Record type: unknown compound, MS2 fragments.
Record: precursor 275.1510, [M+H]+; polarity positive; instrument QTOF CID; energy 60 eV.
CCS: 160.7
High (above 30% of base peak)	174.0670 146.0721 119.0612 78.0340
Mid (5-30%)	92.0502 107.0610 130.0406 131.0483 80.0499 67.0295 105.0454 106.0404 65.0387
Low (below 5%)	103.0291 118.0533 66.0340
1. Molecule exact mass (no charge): 274.1430
2. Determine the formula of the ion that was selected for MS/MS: C14H19N4O2+
3. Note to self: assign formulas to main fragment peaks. 174.0670 C9H8N3O+, 146.0721 C8H8N3+, 130.0406 C7H4N3+, 92.0502 C6H6N+, 80.0499 C5H6N+, 78.0340 C5H4N+, 66.0340 C4H4N+, 65.0387 C5H5+
4. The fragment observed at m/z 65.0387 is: C5H5+
5. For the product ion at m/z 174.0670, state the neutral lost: C5H11NO
6. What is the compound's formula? C14H18N4O2
7. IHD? 8
8. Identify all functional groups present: amide; morpholine; pyrazole; pyrimidine
9. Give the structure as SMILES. Cc1cc(C)n2ncc(C(=O)N3CCOCC3C)c2n1
